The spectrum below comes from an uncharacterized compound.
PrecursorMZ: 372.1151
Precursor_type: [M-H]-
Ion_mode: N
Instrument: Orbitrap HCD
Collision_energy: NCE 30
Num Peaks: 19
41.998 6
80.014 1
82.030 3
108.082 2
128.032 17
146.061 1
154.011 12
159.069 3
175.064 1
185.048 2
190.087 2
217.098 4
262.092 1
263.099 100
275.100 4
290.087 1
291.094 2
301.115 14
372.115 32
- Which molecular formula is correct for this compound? C19H17F2N3O3
- Which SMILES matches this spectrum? C#CCNC(=O)C(=O)c1c(C)c(C(=O)Nc2ccc(F)c(F)c2)n(C)c1C
- Title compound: GLP-26
